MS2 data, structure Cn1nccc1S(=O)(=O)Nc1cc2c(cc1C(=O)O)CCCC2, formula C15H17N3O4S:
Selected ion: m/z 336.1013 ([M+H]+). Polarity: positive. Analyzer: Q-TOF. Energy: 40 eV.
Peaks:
146.097 130
173.084 999
184.085 53
186.092 155
191.094 366
198.103 80
199.123 67
226.134 55
227.118 56
238.099 59
239.106 191
254.130 154
Collision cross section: 176.5
